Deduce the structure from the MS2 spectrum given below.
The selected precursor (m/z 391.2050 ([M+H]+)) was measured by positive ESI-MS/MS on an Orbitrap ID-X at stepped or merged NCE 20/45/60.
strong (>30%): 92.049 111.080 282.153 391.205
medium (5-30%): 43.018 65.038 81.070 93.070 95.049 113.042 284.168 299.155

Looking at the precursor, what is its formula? C21H31N2O3S+. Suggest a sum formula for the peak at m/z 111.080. C7H11O+. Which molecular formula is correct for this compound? C21H30N2O3S. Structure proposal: CC12CC(CN3CCOC4(CCS(=O)(=Nc5ccccc5)CC4)C3)(CO1)C2.
